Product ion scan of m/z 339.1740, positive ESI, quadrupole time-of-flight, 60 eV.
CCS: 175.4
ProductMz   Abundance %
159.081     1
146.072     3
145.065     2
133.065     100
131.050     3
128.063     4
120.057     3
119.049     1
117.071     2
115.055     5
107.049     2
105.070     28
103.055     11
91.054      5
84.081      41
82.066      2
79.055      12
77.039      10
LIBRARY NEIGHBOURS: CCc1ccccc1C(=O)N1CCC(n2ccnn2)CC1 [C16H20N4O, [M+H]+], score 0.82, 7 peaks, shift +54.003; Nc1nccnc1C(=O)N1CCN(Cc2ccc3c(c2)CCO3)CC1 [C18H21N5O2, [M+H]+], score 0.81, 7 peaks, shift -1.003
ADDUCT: [M+H]+
FORMULA: C17H26N2O3S
SMILES: CCNS(=O)(=O)C1CCN(CCCc2ccc3c(c2)CCO3)C1
